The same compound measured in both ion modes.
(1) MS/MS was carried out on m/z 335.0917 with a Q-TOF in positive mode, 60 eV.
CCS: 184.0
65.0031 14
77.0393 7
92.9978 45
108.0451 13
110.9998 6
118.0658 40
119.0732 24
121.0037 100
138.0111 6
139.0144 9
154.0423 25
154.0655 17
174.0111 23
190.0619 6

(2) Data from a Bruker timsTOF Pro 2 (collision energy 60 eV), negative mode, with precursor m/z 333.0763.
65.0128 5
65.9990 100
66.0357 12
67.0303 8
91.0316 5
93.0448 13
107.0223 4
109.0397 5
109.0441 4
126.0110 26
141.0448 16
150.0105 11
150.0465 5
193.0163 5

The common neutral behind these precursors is 334.0844 from 335.0917 as [M+H]+, 334.0836 from 333.0763 as [M-H]-.
Molecular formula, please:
C15H15ClN4O3
Formula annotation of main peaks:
from the [M-H]- precursor, 150.0105 C8H5ClN-; 126.0110 C6H5ClN-; 93.0448 C5H5N2-; 67.0303 C3H3N2-; 66.0357 C4H4N-
What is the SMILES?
O=C(O)c1cc(C(=O)N2CCN(c3cccc(Cl)c3)CC2)n[nH]1
